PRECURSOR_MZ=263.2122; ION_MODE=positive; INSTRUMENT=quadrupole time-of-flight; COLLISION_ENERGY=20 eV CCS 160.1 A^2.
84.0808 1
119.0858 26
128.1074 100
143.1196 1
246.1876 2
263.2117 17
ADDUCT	[M+H]+
NEUTRAL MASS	262.2045
CANDIDATE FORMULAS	C16H26N2O (+1.6 ppm), C14H31O2P (-4.7 ppm), C9H23FN8 (+7.4 ppm); 5 CHNOPSFCl formulas within 10 ppm
FORMULA	C16H26N2O
PRECURSOR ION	C16H27N2O+
SMILES	Cc1ccc(CNC2CCCN(CCO)C2)c(C)c1
